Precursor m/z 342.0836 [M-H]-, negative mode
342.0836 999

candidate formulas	C12H17ClF3N3O3 (-0.5 ppm), C15H21NO4S2 (-0.9 ppm), C16H14FN5OS (+1.7 ppm), C7H14F5N5O5 (-1.8 ppm), C8H18F5N5S2 (-4.4 ppm); 38 CHNOPSFCl formulas within 5 ppm
formula	C15H21NO4S2
instrument	Orbitrap ID-X
collision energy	20% (normalized)
